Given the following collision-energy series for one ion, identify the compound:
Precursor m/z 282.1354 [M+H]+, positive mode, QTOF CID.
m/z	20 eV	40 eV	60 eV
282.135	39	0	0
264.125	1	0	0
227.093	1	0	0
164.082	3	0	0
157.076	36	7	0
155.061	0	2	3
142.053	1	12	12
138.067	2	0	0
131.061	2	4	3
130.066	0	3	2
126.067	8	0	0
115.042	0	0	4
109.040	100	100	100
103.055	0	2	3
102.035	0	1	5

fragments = 157.076 C10H9N2+; 142.053 C9H6N2+; 109.040 C5H5N2O+
formula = C15H15N5O
smiles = Cn1ccc(C(=O)N2CC(Nc3cccc(C#N)c3)C2)n1
